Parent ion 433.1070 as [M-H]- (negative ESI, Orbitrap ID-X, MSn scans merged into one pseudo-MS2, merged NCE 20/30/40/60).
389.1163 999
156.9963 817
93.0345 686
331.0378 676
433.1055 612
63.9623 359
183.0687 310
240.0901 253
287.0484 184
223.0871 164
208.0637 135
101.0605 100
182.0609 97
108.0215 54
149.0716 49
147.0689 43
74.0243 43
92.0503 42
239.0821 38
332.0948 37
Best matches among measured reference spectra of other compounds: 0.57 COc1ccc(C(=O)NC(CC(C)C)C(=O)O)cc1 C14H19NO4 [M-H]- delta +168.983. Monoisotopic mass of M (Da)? 434.1148. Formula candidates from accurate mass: C20H22N2O7S (-1.1 ppm), C17H20ClN8O2P (+1.7 ppm), C11H21F3N8O3S2 (+2.9 ppm), C24H14N6O3 (+3.5 ppm); 142 CHNOPSFCl formulas within 5 ppm. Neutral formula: C20H22N2O7S. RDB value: 11. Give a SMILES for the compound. CC(C)(C)C(=O)Oc1ccc(S(=O)(=O)Nc2ccccc2C(=O)NCC(=O)O)cc1. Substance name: Sivelestat.
